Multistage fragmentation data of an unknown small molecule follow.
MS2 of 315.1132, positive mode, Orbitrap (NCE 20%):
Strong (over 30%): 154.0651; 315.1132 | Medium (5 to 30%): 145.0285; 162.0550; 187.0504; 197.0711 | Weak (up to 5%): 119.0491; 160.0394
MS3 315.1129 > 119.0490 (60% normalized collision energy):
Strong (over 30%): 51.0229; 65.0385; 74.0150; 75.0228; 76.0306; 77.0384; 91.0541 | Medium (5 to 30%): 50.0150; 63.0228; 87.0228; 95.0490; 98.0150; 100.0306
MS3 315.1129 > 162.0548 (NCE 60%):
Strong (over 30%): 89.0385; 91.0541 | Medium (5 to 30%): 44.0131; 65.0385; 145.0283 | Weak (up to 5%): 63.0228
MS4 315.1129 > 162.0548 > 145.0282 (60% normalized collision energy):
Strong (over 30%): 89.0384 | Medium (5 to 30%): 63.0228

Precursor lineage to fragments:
C20H15N2O2+ -(C12H8N2O)-> C8H7O+
C20H15N2O2+ -(C11H7N)-> C9H8NO2+ -(H3N)-> C9H5O2+
Adduct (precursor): [M+H]+. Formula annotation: C20H14N2O2. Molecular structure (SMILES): O=C(NN=Cc1cccc2ccccc12)c1cc2ccccc2o1. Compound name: N'-(1-naphthylmethylene)-1-benzofuran-2-carbohydrazide.
